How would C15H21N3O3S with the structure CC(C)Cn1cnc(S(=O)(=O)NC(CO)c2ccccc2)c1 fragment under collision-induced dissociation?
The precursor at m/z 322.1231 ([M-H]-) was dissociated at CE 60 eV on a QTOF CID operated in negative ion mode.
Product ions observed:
strong (>30%): 123.0928
medium (5-30%): 63.9630 67.0305 80.0383
weak (<5%): 80.0415
Ion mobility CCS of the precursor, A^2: 178.1
